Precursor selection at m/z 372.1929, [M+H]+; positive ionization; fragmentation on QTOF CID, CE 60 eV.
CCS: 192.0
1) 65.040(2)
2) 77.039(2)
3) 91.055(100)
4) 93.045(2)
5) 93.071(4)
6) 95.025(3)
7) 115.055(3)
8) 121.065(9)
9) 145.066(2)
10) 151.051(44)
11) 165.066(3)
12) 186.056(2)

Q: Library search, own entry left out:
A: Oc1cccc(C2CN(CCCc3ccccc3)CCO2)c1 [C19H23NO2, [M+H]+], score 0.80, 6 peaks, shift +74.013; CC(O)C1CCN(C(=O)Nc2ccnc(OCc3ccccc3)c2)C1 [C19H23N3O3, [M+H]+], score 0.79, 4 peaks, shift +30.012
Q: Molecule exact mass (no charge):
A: 371.1845
Q: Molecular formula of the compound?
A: C20H25N3O4
Q: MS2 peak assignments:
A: 151.051 C7H7N2O2+, 121.065 C8H9O+, 115.055 C9H7+, 93.071 C7H9+, 91.055 C7H7+
Q: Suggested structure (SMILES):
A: COc1ccccc1COC1CCN(C(=O)c2cc3n(n2)CCCO3)CC1
